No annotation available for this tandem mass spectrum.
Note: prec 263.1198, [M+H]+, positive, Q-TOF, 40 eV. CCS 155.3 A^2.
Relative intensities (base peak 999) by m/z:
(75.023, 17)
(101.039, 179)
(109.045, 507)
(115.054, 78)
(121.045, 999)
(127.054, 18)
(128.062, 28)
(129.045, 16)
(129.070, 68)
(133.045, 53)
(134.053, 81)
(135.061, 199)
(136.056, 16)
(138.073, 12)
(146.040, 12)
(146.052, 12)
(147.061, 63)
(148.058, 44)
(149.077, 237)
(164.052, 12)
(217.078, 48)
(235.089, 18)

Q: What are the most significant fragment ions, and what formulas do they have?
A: 149.077 C10H10F+, 135.061 C9H8F+, 121.045 C8H6F+, 109.045 C7H6F+, 101.039 C8H5+
Q: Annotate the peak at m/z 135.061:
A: C9H8F+
Q: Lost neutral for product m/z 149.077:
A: C4H6N2O2
Q: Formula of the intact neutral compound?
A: C14H15FN2O2
Q: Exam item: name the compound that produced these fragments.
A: 2-{5-[1-(3-fluorophenyl)cyclobutyl]-1,2,4-oxadiazol-3-yl}ethan-1-ol
Q: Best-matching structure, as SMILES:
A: C1CCC1(c1cccc(F)c1)c1nc(CCO)no1
